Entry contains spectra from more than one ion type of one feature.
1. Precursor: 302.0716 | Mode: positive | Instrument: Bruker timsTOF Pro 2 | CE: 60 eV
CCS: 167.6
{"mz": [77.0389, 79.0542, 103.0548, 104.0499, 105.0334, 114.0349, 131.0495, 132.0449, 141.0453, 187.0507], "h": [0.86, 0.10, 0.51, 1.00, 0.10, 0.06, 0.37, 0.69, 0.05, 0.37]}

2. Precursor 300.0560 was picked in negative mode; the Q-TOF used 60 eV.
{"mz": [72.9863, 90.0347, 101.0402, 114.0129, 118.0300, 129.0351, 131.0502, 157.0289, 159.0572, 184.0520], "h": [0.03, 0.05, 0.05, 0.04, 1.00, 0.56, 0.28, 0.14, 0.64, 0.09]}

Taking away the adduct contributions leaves 301.0643 from 302.0716 as [M+H]+, 301.0633 from 300.0560 as [M-H]-.
FORMULA: C13H11N5O2S
FRAGMENTS: from the [M+H]+ precursor, 187.0507 C10H7N2O2+; 141.0453 C9H5N2+; 79.0542 C6H7+; 77.0389 C6H5+
SMILES: Cc1nnc(NC(=O)c2cc(-c3ccccc3O)n[nH]2)s1
NAME: 3-(2-hydroxyphenyl)-N-(5-methyl-1,3,4-thiadiazol-2-yl)-1H-pyrazole-5-carboxamide
